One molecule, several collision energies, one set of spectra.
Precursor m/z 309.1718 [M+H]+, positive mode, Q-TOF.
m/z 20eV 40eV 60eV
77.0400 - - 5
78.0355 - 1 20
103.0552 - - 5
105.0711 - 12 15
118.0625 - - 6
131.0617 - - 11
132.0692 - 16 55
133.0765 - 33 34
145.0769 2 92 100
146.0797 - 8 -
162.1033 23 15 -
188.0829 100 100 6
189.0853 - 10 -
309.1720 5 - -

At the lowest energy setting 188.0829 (C10H10N3O+) is the base peak; at the highest, 145.0769 (C9H9N2+) is.
Formula	C18H20N4O
Smiles	CC(NC(=O)NCCc1cn2ccccc2n1)c1ccccc1
